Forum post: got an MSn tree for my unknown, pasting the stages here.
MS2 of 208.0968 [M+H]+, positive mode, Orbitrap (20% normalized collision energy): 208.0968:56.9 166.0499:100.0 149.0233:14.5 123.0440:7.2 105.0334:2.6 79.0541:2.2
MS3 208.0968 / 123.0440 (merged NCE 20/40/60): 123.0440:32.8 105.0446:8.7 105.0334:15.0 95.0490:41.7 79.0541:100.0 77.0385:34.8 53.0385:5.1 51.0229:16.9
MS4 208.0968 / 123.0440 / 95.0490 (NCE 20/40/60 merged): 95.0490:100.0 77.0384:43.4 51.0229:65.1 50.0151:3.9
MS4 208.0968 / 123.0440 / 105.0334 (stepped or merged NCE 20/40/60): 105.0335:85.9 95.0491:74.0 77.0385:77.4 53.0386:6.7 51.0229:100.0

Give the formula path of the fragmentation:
C11H14NO3+, minus C4H7NO gives C7H7O2+, minus CO gives C6H7O+
C11H14NO3+, minus C4H7NO gives C7H7O2+, minus H2O gives C7H5O+
Formula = C11H13NO3
Name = N-Isopropylterephthalamic acid
Smiles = CC(C)NC(=O)c1ccc(C(=O)O)cc1
